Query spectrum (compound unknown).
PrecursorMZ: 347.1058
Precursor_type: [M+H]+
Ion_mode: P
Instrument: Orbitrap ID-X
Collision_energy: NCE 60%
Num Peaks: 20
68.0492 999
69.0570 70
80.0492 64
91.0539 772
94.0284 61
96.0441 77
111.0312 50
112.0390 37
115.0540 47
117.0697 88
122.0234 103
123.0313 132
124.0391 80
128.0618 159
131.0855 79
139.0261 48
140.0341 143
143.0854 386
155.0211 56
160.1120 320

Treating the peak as [M+H]+ leaves a neutral of 347.1058 - 1.0073 = 346.0985 Da.
Exam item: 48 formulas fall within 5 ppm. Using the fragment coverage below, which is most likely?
C17H18N2O4S -0.6 ppm, 100%
C11H19N6O3PS +2.4 ppm, 99%
C14H16F2N2O6 +2.5 ppm, 100%
C10H15FN8O3S +3.9 ppm, 99%
C14H19FN2O5S -3.9 ppm, 100%
The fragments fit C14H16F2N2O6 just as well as C17H18N2O4S, but the true formula is C17H18N2O4S (-0.6 ppm, RDBE 10).
Assign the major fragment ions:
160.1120 C11H14N+, loss of C6H5NO4S
143.0854 C11H11+, loss of C6H8N2O4S
128.0618 C10H8+, loss of C7H11N2O4S
124.0391 C6H6NO2+, loss of C11H13NO2S
123.0313 C6H5NO2+, loss of C11H14NO2S
122.0234 C6H4NO2+, loss of C11H15NO2S
117.0697 C9H9+, loss of C8H10N2O4S
91.0539 C7H7+, loss of C10H12N2O4S; benzyl/tropylium
68.0492 C4H6N+, loss of C13H13NO4S
So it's O=C(O)c1cncc(S(=O)(=O)N2CCC(Cc3ccccc3)C2)c1, which fits C17H18N2O4S.
